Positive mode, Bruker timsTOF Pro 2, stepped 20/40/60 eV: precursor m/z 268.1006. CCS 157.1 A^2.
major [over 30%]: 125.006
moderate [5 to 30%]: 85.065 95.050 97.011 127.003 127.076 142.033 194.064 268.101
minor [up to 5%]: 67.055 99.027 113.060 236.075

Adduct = [M+H]+
Neutral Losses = C3H6O2 (C3H6O2 (methyl acetate or propionic acid)) to 194.064
Formula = C13H17NO3S
Groups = ester; amide; methoxy; thiophene
Smiles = COC(=O)CC(NC(=O)c1sccc1C)C1CC1
